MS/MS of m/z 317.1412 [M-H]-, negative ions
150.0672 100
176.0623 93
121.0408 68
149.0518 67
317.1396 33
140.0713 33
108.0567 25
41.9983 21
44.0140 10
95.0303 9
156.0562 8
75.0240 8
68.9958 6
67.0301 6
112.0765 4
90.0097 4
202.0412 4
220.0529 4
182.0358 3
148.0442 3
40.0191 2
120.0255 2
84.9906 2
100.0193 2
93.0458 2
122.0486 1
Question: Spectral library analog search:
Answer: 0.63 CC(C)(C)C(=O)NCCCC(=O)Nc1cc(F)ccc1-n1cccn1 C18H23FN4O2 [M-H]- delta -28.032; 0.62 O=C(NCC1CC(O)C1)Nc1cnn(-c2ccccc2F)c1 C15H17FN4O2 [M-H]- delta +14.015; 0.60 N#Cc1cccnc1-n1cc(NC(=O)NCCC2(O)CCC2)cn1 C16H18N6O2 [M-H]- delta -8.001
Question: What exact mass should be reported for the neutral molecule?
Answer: 318.1492
Question: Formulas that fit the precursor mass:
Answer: C16H19FN4O2 (-2.3 ppm), C13H25F3O3S (+2.6 ppm), C18H23ClN2O (-4.4 ppm); 19 CHNOPSFCl formulas within 5 ppm
Question: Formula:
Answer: C16H19FN4O2
Question: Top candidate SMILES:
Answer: O=C(Nc1cnn(-c2ccccc2F)c1)NC1CCC(O)CC1
Question: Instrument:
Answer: Orbitrap ID-X, MSn scans merged into one pseudo-MS2
Question: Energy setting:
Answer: stepped or merged NCE 20/30/40/60
